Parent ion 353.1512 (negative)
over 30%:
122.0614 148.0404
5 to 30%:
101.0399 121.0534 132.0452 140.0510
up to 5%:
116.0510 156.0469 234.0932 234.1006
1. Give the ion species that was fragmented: [M-H]-
2. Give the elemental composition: C20H22N2O4
3. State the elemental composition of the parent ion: C20H21N2O4-
4. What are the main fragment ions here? 148.0404 C8H6NO2-, 132.0452 C8H6NO-, 122.0614 C7H8NO-
5. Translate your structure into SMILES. O=C1OCCCN1C(Cc1ccccc1)C(=O)Nc1cc(C)ccc1O
6. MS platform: Bruker timsTOF Pro 2
7. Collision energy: 60 eV
8. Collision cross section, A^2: 186.3
